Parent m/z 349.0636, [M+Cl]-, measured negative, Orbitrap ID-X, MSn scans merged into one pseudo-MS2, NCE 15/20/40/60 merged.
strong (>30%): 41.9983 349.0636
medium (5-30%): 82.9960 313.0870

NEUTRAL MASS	314.0950
CANDIDATE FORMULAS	C11H12F2N6O3 (+1.0 ppm), C10H19FN2O6S (-1.9 ppm), C14H14N6OS (-2.5 ppm), C18H15FO4 (-3.9 ppm); 33 CHNOPSFCl formulas within 5 ppm
FORMULA	C14H14N6OS
FRAGMENTS	313.0870 C14H13N6OS-, 82.9960 C4H3S-, 41.9983 CNO-
NEUTRAL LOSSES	ClH (hydrogen chloride) to 313.0870
SMILES	O=C(NCCNc1ccc(-n2cccn2)nn1)c1cccs1
